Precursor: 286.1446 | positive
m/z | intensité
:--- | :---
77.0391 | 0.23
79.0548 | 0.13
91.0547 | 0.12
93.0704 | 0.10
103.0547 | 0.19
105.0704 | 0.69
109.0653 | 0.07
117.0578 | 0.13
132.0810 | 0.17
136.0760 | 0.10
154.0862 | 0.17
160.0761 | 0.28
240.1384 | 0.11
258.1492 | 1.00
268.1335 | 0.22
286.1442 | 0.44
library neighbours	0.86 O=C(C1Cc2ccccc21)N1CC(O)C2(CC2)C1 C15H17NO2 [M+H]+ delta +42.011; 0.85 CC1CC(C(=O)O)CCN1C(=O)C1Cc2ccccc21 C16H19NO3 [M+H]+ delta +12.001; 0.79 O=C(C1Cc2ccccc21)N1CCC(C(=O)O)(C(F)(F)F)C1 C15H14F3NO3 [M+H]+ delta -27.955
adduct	[M+H]+
neutral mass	285.1365
candidate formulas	C14H20FNO4 (-1.1 ppm), C17H19NO3 (+2.9 ppm), C12H19F4NO2 (+7.5 ppm); 24 CHNOPSFCl formulas within 10 ppm
formula	C17H19NO3
groups	carboxylic acid; amide; benzene ring; piperidine
name	6-{bicyclo[4.2.0]octa-1,3,5-triene-7-carbonyl}-6-azaspiro[2.5]octane-1-carboxylic acid
smiles	O=C(O)C1CC12CCN(C(=O)C1Cc3ccccc31)CC2
instrument	Bruker timsTOF Pro 2
collision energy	20/40/60 eV combined
